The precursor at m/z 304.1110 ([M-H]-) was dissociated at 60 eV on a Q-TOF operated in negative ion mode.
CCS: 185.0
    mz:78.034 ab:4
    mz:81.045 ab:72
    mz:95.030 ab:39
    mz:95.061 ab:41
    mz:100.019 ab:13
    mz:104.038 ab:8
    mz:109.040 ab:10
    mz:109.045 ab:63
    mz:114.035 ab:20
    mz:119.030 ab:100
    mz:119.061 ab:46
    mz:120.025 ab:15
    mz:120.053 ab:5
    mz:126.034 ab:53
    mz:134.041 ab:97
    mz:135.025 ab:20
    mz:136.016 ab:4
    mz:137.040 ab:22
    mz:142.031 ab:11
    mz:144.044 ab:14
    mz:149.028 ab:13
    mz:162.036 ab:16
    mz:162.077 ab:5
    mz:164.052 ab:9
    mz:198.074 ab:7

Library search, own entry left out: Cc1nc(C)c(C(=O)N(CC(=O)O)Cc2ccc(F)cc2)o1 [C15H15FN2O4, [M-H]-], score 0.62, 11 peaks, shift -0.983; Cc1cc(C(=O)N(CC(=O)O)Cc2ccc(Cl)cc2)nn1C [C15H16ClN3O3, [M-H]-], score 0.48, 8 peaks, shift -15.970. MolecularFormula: C15H16FN3O3. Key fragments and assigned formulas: 134.041 C8H5FN-, 119.030 C8H4F-, 109.045 C7H6F-, 95.061 C5H7N2-, 81.045 C4H5N2-. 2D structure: Cc1cc(C(=O)N(CC(=O)O)Cc2ccc(F)cc2)n(C)n1.
